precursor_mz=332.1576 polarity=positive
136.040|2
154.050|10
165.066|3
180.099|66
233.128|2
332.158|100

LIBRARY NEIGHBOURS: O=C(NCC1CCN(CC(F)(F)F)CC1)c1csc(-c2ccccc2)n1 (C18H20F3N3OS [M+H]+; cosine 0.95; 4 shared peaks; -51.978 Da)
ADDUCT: [M+H]+
FORMULA: C15H20F3N3O2
GROUPS: amide; tertiary amine; pyridine; piperidine; trifluoromethyl
SMILES: Cn1cccc(C(=O)NCC2CCN(CC(F)(F)F)CC2)c1=O
INSTRUMENT: Orbitrap ID-X
COLLISION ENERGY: NCE 20%
